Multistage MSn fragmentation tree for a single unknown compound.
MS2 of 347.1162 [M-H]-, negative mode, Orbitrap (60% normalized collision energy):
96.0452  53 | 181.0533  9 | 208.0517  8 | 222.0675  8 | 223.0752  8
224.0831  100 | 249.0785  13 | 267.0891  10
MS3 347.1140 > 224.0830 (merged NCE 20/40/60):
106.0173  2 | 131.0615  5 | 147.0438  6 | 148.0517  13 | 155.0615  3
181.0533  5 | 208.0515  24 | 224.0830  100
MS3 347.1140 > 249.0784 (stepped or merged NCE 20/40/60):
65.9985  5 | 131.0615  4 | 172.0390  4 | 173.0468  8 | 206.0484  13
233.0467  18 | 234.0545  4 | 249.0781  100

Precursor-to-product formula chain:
C19H15N4O3- -(C6H5NO2)-> C13H10N3O-
C19H15N4O3- -(C5H6O2)-> C14H9N4O-
FORMULA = C19H16N4O3
SMILES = Cc1nn(-c2ccccc2)c2[nH]cc(C(=O)NCc3ccco3)c(=O)c12
